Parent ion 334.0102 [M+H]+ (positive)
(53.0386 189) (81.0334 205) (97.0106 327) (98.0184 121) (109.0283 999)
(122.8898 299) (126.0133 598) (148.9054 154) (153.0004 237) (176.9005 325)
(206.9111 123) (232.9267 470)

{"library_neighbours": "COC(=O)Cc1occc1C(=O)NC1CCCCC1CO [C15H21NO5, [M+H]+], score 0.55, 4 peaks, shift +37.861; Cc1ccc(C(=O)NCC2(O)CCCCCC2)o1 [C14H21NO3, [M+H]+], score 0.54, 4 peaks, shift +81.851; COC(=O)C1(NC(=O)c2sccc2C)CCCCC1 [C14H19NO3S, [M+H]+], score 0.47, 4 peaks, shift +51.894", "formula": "C12H16BrNO3S", "smiles": "Brc1sc(CNCC2CCOC2)c2c1OCCO2", "instrument": "Orbitrap ID-X", "collision_energy": "NCE 60%"}
